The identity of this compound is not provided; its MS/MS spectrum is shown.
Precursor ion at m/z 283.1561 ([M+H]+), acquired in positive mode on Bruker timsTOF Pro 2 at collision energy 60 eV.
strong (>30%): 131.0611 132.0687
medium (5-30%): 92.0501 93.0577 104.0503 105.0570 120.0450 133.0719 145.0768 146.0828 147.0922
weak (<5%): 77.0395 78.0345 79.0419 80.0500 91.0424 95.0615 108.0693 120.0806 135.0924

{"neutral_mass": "282.1481", "formula": "C16H18N4O", "rdbe": "10", "smiles": "Cc1ccnc(C(NC(=O)Cc2cccnc2)C2CC2)n1"}
